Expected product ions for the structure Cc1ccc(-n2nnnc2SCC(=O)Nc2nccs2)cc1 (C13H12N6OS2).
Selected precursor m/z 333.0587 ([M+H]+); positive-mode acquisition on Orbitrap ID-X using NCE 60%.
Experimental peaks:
- 94.0647 (16)
- 99.0007 (22)
- 100.0086 (24)
- 101.0164 (80)
- 109.0444 (11)
- 111.0007 (32)
- 117.9776 (100)
- 126.9956 (34)
- 129.0113 (84)
- 130.9728 (26)
- 133.0757 (12)
- 144.9885 (74)
